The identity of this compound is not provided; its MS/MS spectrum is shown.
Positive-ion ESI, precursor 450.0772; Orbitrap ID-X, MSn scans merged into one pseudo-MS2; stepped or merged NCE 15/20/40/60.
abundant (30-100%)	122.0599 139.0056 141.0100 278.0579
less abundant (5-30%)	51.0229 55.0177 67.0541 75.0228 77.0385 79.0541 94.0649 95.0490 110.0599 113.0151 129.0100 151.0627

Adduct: [M+H]+
Formula: C21H20ClNO6S
Smiles: COc1ccc(S(=O)(=O)C(CNC(=O)COc2ccc(Cl)cc2)c2ccco2)cc1
